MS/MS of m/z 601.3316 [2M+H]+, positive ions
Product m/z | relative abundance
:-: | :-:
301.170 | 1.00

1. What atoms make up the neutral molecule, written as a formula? C13H24N4O2S
2. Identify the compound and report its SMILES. CC(C)(C)CS(=O)(=O)NCc1nnc2n1CCCCC2
3. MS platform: Bruker timsTOF Pro 2
4. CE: 40 eV
5. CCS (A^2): 242.0
